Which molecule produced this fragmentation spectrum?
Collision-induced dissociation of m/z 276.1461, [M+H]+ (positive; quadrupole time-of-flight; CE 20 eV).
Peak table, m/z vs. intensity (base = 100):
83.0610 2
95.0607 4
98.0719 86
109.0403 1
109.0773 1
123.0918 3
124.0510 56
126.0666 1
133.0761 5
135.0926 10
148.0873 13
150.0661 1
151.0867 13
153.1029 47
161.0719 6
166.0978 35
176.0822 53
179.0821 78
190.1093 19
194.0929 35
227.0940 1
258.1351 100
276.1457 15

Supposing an [M+H]+ ion, M works out to 276.1461 - 1.0073 = 275.1388 Da.
Considering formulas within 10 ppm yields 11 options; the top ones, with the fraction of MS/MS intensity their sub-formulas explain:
C10H18FN5O3 -2.0 ppm, 23%
C13H17N5O2 +2.2 ppm, 73%
C11H22N3O3P -3.8 ppm, 42%
C8H18ClN9 +5.3 ppm, 28%
Chosen: C13H17N5O2. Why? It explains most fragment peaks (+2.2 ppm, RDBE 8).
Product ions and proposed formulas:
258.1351 C13H16N5O+, loss of water (H2O)
194.0929 C9H12N3O2+, loss of C4H6N2
179.0821 C9H11N2O2+, loss of C4H7N3
176.0822 C9H10N3O+, loss of C4H8N2O
153.1029 C8H13N2O+, loss of C5H5N3O
124.0510 C5H6N3O+, loss of C8H12N2O
98.0719 C4H8N3+, loss of C9H10N2O2
In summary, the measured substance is c1c(C2OCCC2C(=O)Nc2cc(C)n[nH]2)cnn1C, of composition C13H17N5O2.
Without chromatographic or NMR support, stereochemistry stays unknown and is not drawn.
